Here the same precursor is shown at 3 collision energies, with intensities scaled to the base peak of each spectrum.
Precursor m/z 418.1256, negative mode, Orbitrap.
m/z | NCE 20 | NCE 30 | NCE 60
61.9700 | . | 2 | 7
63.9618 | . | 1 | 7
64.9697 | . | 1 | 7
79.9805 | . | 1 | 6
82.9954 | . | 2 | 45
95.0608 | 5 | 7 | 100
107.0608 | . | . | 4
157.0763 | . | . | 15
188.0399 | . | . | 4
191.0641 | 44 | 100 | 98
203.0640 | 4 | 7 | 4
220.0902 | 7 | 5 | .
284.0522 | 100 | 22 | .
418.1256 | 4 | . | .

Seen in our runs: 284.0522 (C11H14N3O2S2-) tops the low-energy scan, 95.0608 (C5H7N2-) tops the high-energy scan.
Adduct: [M-H]-
Formula: C20H25N3O3S2
Smiles: COc1ccc(CCS(=O)(=O)NCC(c2ccsc2)n2nc(C)cc2C)cc1
